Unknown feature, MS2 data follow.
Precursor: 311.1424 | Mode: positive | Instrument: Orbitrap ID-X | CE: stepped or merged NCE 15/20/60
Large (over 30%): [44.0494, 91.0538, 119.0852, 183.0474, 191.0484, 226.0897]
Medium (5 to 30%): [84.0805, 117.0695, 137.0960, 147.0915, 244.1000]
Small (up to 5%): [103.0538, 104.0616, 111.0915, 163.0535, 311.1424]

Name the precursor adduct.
[M+H]+
Ion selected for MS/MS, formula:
C15H23N2O3S+
Which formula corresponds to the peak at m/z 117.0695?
C9H9+
Formula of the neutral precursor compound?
C15H22N2O3S
Groups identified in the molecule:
amide; sulfonamide; benzene ring
Tentative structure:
Cc1cc(C)c(S(=O)(=O)N(C)CC(=O)NC2CC2)c(C)c1
